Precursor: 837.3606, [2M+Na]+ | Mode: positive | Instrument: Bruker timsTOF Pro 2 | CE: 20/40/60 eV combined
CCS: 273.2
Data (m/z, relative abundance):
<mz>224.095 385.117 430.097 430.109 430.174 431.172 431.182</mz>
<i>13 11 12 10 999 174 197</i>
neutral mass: 407.1845
formula: C23H25N3O4
